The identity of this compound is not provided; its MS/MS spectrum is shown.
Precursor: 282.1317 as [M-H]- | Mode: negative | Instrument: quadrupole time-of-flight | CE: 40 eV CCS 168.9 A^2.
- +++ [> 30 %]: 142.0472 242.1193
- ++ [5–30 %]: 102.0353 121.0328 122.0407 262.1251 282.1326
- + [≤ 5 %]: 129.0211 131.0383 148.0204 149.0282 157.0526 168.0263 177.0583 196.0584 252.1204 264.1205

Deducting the [M-H]- adduct from the precursor gives 282.1317 + 1.0073 = 283.1390 Da.
Accurate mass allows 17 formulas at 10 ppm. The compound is C15H19F2NO2 (+2.1 ppm, 6 rings plus double bonds).
Fragment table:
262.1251 C15H17FNO2-, loss of hydrogen fluoride (FH)
242.1193 C15H16NO2-, loss of F2H2
149.0282 C8H4FNO-, loss of C7H14FO
142.0472 C7H6F2N-, loss of C8H12O2
122.0407 C7H5FN-, loss of C8H13FO2
121.0328 C7H4FN-, loss of C8H14FO2
102.0353 C7H4N-, loss of C8H14F2O2
Conclusion: N-[3-(difluoromethyl)phenyl]-2-(oxan-4-yl)propanamide, C15H19F2NO2, CC(C(=O)Nc1cccc(C(F)F)c1)C1CCOCC1.
